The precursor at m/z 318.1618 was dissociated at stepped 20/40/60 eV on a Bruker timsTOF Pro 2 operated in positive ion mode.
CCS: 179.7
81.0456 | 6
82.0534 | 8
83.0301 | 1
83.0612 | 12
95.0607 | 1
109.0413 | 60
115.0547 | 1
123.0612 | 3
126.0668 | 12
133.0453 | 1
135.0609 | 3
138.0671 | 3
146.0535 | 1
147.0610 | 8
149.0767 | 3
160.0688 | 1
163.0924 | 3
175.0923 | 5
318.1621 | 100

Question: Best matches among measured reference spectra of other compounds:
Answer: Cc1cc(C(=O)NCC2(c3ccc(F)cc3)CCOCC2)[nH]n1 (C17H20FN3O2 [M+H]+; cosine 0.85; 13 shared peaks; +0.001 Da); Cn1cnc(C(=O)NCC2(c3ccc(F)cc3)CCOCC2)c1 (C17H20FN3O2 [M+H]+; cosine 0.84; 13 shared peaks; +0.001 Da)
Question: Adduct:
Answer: [M+H]+
Question: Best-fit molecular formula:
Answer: C17H20FN3O2
Question: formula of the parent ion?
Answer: C17H21FN3O2+
Question: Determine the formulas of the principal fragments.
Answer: 175.0923 C12H12F+, 163.0924 C11H12F+, 149.0767 C10H10F+, 147.0610 C10H8F+, 135.0609 C9H8F+, 123.0612 C8H8F+, 83.0612 C4H7N2+, 82.0534 C4H6N2+
Question: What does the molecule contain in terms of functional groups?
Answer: amide; benzene ring; pyrazole; aryl fluoride
Question: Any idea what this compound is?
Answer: N-{[4-(4-fluorophenyl)oxan-4-yl]methyl}-1-methyl-1H-pyrazole-5-carboxamide
Question: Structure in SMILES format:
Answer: Cn1nccc1C(=O)NCC1(c2ccc(F)cc2)CCOCC1
